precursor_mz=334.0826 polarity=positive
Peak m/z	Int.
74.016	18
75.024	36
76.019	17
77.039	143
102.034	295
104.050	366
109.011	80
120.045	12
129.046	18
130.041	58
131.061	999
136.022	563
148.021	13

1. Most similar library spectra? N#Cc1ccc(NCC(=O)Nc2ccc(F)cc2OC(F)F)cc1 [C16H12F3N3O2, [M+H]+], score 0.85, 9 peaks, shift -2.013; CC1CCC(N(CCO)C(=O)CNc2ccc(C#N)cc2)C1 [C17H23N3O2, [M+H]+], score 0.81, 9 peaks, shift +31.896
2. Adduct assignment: [M+H]+
3. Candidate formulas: C16H13F2N3OS (+1.8 ppm), C17H16ClNO4 (-4.4 ppm), C12H20N3O2PS2 (+5.6 ppm), C11H16N3O7P (+8.2 ppm); 80 CHNOPSFCl formulas within 10 ppm
4. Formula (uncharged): C16H13F2N3OS
5. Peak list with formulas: 136.022 C7H6NS+, 131.061 C8H7N2+, 104.050 C7H6N+
6. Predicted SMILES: c1cc(C#N)cc(NCC(=O)Nc2ccccc2SC(F)F)c1
7. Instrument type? Bruker timsTOF Pro 2
8. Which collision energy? 60 eV
9. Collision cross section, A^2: 180.3
